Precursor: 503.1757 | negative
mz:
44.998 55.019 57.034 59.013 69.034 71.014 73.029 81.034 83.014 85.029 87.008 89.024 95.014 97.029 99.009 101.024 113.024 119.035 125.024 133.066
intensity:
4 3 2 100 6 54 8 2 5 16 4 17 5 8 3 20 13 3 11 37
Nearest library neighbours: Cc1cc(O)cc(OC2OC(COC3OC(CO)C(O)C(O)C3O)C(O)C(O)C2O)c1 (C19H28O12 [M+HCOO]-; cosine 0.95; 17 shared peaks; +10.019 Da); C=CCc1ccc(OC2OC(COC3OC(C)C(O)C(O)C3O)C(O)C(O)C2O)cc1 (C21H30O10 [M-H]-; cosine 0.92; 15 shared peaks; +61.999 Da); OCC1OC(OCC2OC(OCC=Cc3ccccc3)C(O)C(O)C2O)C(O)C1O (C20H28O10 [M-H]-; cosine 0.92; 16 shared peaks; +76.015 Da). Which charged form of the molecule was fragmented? [M+HCOO]-. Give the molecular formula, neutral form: C21H30O11. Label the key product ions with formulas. 133.066 C9H9O-, 71.014 C3H3O2-, 59.013 C2H3O2-. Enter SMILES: OC1C(OCC2OC(Oc3ccc(CC=C)cc3)C(O)C(O)C2O)OC(CO)C(O)C1O. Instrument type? Orbitrap ID-X. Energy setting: 60% (normalized).
